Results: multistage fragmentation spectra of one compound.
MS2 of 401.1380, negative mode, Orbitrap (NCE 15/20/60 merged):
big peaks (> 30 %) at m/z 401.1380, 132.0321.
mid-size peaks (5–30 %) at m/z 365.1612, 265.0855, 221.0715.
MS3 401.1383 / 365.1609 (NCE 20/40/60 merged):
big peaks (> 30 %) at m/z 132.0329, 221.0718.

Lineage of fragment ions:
C20H22ClN4O3-, minus ClH gives C20H21N4O3-
Q: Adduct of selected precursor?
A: [M+Cl]-
Q: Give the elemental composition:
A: C20H22N4O3
Q: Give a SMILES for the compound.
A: O=C(NCc1ccccc1)Nc1ccc2onc(CN3CCOCC3)c2c1
